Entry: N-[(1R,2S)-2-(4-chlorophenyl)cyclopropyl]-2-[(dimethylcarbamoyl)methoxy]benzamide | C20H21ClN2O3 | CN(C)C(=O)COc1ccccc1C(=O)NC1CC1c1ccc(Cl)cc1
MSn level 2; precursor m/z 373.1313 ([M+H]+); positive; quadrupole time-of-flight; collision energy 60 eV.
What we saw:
77.0383 171 C6H5+
79.0540 38 C6H7+
86.0600 958 C4H8NO+
115.0547 782 C9H7+
116.0622 950 C9H8+
135.0445 999 C8H7O2+
150.0912 117 C9H12NO+
151.0312 96 C9H8Cl+
Collision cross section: 196.6
